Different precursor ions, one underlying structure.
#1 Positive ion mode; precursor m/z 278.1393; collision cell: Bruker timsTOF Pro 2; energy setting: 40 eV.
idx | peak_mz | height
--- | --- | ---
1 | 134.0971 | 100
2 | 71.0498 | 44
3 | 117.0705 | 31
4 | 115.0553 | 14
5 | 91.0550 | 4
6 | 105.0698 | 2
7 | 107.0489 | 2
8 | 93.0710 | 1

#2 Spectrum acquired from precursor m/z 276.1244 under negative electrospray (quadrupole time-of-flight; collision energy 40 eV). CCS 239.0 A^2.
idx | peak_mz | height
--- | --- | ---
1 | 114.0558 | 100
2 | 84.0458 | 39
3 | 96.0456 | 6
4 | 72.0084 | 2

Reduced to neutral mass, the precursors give 277.1320 from 278.1393 as [M+H]+, 277.1317 from 276.1244 as [M-H]-.
1. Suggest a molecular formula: C15H19NO4
2. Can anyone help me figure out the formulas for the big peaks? from the [M-H]- precursor, 114.0558 C5H8NO2-, 96.0456 C5H6NO-, 84.0458 C4H6NO-
3. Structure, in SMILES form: CC(CNC(=O)C1CCCO1)(C(=O)O)c1ccccc1
4. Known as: 2-methyl-3-{[(2S)-oxolan-2-yl]formamido}-2-phenylpropanoic acid
